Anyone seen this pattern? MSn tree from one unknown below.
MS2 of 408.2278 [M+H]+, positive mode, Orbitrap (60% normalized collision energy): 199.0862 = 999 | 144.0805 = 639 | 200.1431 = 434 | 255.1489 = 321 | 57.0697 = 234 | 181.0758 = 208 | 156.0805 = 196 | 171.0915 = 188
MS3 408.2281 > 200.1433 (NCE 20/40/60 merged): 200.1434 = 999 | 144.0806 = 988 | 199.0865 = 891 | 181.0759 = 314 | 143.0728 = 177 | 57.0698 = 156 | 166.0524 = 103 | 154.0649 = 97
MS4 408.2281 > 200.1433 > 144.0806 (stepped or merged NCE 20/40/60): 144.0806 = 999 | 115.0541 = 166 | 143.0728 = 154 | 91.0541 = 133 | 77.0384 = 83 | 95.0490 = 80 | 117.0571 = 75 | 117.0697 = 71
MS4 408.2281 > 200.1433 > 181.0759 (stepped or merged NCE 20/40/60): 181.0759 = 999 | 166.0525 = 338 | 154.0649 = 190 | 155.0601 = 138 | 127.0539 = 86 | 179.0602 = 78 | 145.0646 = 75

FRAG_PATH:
C24H30N3O3+ -(C10H12N2O3)-> C14H18N+ -(C4H8)-> C10H10N+
1. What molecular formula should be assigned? C24H29N3O3
2. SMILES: COc1ccc(OC)c(NC(=O)N2CCc3cn(CC(C)C)c4cccc(c34)C2)c1
